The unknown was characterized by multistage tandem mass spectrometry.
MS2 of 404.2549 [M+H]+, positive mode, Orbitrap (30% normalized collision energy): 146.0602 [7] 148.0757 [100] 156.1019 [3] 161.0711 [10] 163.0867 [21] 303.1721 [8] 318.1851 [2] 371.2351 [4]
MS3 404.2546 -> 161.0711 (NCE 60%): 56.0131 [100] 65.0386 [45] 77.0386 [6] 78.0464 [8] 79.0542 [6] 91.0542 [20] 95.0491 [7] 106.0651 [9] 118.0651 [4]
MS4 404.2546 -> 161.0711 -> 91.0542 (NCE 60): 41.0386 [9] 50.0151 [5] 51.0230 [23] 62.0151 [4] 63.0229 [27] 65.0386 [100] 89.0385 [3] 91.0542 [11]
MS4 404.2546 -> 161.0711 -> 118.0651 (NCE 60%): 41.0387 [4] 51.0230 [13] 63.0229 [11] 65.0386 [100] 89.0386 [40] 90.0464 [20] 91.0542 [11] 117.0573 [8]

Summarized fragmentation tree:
C22H34N3O4+ -(C13H25NO3)-> C9H9N2O+ -(C2H2N2O)-> C7H7+
C22H34N3O4+ -(C13H25NO3)-> C9H9N2O+ -(CHNO)-> C8H8N+
1. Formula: C22H33N3O4
2. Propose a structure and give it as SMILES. O=C(CCc1ccc(CNC(C(=O)OC2CCCC2)C2CCCCC2)cn1)NO
3. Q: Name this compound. HDAC-IN-3
